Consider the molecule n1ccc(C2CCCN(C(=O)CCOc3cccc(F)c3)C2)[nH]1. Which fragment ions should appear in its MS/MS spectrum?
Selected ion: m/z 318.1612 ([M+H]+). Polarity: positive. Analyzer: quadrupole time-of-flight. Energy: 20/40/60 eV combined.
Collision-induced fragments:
high, over 30%: 152.1187 [C8H14N3+]	206.1296	318.1620 [C17H21FN3O2+]. mid, 5 to 30%: 81.0455	83.0612 [C4H7N2+]	95.0297 [C6H4F+]	123.0922 [C7H11N2+]	125.0403 [C7H6FO+]	135.0922 [C8H11N2+]	150.1030 [C8H12N3+]	188.1189. low, up to 5%: 97.0453 [C6H6F+].
Collision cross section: 163.7
